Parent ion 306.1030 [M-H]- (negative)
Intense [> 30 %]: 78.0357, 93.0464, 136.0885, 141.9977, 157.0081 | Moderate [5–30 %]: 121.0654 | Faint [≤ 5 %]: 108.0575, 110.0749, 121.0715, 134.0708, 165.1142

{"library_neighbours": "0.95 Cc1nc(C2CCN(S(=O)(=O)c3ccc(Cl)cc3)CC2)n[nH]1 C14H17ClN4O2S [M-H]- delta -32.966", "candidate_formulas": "C13H17N5O2S (-0.1 ppm), C7H20Cl2FN7O (+4.0 ppm), C20H18ClN (-8.1 ppm), C9H17N5O7 (-8.2 ppm), C9H18F4N3O2P (+9.8 ppm); 41 CHNOPSFCl formulas within 10 ppm", "formula": "C13H17N5O2S", "fragments": "157.0081 C5H5N2O2S-; 141.9977 C5H4NO2S-; 136.0885 C7H10N3-; 93.0464 C5H5N2-; 78.0357 C5H4N-", "smiles": "Cc1nc(C2CCN(S(=O)(=O)c3cccnc3)CC2)n[nH]1", "instrument": "Bruker timsTOF Pro 2", "collision_energy": "40 eV", "ccs": "167.6"}
